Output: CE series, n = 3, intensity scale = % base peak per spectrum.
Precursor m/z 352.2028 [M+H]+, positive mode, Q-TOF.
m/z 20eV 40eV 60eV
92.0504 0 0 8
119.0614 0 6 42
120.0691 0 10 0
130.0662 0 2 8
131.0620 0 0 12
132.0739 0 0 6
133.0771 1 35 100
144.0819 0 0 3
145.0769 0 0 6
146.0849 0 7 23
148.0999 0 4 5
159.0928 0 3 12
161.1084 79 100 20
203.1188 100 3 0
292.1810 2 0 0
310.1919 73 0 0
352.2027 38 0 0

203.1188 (C12H15N2O+) dominates at low energy and 133.0771 (C8H9N2+) at high energy.
Fragments	310.1919 C19H24N3O+; 203.1188 C12H15N2O+; 161.1084 C10H13N2+; 159.0928 C10H11N2+; 146.0849 C9H10N2+; 133.0771 C8H9N2+; 131.0620 C8H7N2+; 119.0614 C7H7N2+
Formula	C21H25N3O2
Smiles	CC(=O)N1CCCN(CC(=O)Nc2ccc(C)c(C)c2)c2ccccc21
